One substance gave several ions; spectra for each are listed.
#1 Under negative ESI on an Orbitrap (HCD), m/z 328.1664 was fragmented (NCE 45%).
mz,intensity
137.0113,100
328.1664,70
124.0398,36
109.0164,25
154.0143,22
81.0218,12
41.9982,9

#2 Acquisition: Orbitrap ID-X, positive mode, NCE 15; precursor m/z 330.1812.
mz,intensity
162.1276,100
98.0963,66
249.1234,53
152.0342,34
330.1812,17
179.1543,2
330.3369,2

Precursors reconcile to 329.1737 from 328.1664 as [M-H]-, 329.1739 from 330.1812 as [M+H]+.
1. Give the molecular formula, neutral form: C18H23N3O3
2. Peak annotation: from the [M+H]+ precursor, 249.1234 C13H17N2O3+; 162.1276 C11H16N+; 152.0342 C7H6NO3+; 98.0963 C6H12N+
3. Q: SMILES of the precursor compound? COc1cc(=O)[nH]cc1C(=O)N1CCCCCC1c1cccn1C
